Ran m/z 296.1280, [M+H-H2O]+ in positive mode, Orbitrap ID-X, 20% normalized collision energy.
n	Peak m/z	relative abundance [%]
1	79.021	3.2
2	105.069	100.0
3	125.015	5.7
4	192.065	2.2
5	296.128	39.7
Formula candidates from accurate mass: C18H19NO4 (-0.4 ppm), C9H21FN5O4P (-0.7 ppm), C10H21ClFN5O3 (-1.3 ppm); 20 CHNOPSFCl formulas within 5 ppm. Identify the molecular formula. C18H19NO4. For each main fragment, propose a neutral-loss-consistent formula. 105.069 C8H9+. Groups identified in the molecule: carboxylic acid; amide; benzene ring. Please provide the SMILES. C(=O)(CCC(=O)O)Nc1cccc(OCCc2ccccc2)c1.
